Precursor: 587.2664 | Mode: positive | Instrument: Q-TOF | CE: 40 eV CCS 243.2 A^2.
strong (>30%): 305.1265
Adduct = [2M+Na]+
Neutral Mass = 282.1380
Formula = C14H19FN2O3
